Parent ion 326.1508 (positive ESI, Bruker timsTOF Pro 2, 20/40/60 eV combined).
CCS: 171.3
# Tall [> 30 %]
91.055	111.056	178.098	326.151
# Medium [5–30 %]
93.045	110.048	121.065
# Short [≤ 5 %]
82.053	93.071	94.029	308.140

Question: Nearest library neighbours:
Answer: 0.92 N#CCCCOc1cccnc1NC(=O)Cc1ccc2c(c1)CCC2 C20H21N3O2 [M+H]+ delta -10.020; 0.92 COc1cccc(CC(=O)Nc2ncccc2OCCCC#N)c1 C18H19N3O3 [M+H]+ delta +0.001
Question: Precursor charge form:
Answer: [M+H]+
Question: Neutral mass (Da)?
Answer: 325.1426
Question: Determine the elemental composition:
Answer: C18H19N3O3
Question: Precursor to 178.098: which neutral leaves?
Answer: C9H8O2
Question: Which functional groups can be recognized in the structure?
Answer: amide, methoxy, nitrile, benzene ring, pyridine
Question: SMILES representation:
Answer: COc1ccccc1CC(=O)Nc1ncccc1OCCCC#N
